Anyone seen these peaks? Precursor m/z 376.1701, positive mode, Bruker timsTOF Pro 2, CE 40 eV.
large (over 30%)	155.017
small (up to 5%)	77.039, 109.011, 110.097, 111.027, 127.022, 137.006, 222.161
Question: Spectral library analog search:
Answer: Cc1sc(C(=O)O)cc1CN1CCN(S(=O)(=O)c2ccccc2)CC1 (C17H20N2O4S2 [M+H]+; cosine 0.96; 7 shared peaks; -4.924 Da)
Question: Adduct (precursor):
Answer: [M+H]+
Question: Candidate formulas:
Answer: C16H23F6NO2 (-1.3 ppm), C19H25N3O3S (+3.1 ppm), C14H32Cl2N3O2P (+5.1 ppm); 81 CHNOPSFCl formulas within 10 ppm
Question: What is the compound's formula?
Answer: C19H25N3O3S
Question: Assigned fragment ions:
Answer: 155.017 C7H7O2S+, 127.022 C6H7OS+
Question: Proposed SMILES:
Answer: Cc1sc(C(=O)O)cc1CN1CC2CCCC2(c2nc(C(C)C)no2)C1
